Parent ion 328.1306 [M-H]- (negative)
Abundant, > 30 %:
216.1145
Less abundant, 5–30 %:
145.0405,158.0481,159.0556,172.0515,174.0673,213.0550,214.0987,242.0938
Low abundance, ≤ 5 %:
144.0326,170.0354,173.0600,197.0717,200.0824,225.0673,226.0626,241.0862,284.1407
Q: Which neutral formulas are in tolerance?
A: C17H19N3O4 (+1.0 ppm), C14H26ClF2NOS (-3.9 ppm), C9H24ClN7O2S (-6.7 ppm); 47 CHNOPSFCl formulas within 10 ppm
Q: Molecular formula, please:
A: C17H19N3O4
Q: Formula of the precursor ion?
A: C17H18N3O4-
Q: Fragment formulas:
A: 242.0938 C13H12N3O2-, 216.1145 C12H14N3O-, 214.0987 C12H12N3O-, 197.0717 C12H9N2O-, 174.0673 C9H8N3O-, 172.0515 C9H6N3O-, 159.0556 C9H7N2O-, 145.0405 C8H5N2O-
Q: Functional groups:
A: carboxylic acid, amide, benzene ring, pyrimidine
Q: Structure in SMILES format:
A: CC(C)N(Cc1nc2ccccc2c(=O)[nH]1)C(=O)C1CC1C(=O)O
Q: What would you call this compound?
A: 2-{[(4-oxo-3,4-dihydroquinazolin-2-yl)methyl](propan-2-yl)carbamoyl}cyclopropane-1-carboxylic acid
Q: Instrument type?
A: Bruker timsTOF Pro 2
Q: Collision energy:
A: 40 eV
Q: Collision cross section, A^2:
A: 174.9
